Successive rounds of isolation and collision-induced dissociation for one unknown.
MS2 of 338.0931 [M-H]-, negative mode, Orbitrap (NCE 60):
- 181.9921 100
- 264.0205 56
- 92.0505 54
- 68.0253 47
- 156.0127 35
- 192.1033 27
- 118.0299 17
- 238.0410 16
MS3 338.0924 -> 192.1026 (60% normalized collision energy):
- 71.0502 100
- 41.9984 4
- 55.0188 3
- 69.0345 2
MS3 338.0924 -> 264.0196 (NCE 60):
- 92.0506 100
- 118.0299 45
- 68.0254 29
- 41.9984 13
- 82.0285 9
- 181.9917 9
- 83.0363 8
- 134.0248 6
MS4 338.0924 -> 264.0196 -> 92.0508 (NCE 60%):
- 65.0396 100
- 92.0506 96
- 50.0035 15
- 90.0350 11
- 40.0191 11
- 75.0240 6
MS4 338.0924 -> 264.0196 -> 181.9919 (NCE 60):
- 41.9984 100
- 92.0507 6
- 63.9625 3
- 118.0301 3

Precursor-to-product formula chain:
C13H16N5O4S- -(C2H2N4O2S)-> C11H14NO2-
C13H16N5O4S- -(C4H10O)-> C9H6N5O3S- -(C3N4O3S)-> C6H6N-
C13H16N5O4S- -(C4H10O)-> C9H6N5O3S- -(C2H2N4)-> C7H4NO3S-
Anyone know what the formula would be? C13H17N5O4S
2D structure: O=C(Nc1ccc(S(=O)(=O)Nn2cnnc2)cc1)OCCCC
